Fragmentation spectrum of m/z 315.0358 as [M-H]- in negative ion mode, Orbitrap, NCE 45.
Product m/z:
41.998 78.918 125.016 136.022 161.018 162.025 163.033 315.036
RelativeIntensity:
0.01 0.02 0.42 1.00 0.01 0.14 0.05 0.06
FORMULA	C16H13ClN2OS
FRAGMENTS	163.033 C8H7N2S-, 162.025 C8H6N2S-, 136.022 C7H6NS-, 125.016 C7H6Cl-
RDBE	11
GROUPS	amide, nitrile, benzene ring, thiophene, aryl chloride
SMILES	N#Cc1c(NC(=O)Cc2ccc(Cl)cc2)sc2c1CCC2
